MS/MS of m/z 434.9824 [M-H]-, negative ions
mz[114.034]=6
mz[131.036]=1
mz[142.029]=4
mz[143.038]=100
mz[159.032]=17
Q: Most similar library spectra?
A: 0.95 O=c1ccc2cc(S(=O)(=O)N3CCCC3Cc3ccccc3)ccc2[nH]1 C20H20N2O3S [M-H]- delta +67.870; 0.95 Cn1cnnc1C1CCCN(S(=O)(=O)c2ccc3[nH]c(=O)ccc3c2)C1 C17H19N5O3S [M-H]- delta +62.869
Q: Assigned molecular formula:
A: C18H14BrFN2O3S
Q: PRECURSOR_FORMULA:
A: C18H13BrFN2O3S-
Q: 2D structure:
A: O=c1ccc2cc(S(=O)(=O)N3CCc4c(Br)ccc(F)c4C3)ccc2[nH]1
Q: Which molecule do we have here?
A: 6-[(5-bromo-8-fluoro-1,2,3,4-tetrahydroisoquinolin-2-yl)sulfonyl]-1,2-dihydroquinolin-2-one
Q: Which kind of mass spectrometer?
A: Bruker timsTOF Pro 2
Q: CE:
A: 60 eV
Q: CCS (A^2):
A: 187.0
